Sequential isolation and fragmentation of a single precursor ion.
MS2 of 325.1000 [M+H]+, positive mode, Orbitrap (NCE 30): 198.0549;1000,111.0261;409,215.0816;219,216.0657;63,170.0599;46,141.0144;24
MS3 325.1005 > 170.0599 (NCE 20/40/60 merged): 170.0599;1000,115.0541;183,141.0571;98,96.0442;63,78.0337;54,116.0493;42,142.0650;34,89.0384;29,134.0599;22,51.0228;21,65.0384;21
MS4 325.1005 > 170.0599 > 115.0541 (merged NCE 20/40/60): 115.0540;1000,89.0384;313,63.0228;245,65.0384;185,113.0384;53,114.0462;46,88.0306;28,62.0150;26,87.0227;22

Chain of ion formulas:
C18H17N2O2S+ -(C7H9NOS)-> C11H8NO+ -(C2HNO)-> C9H7+
formula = C18H16N2O2S
smiles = O=C(NCCc1cccs1)c1cccc(Oc2ccccn2)c1
name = 3-(pyridin-2-yloxy)-N-[2-(thiophen-2-yl)ethyl]benzamide
